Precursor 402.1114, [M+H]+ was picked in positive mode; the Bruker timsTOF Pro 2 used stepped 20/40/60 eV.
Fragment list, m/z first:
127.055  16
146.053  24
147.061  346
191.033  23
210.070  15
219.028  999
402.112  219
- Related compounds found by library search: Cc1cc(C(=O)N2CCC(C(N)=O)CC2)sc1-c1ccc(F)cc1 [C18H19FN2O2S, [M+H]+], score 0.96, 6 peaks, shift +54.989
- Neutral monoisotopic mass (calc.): 401.1032
- Formulas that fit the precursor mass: C20H20FN3OS2 (+2.3 ppm), C19H16FN3O6 (+4.5 ppm), C14H25FNO7PS (-8.0 ppm); 175 CHNOPSFCl formulas within 10 ppm
- Formula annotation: C20H20FN3OS2
- Label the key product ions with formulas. 219.028 C12H8FOS+
- Candidate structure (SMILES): Cc1csc(N2CCN(C(=O)c3cc(C)c(-c4ccc(F)cc4)s3)CC2)n1
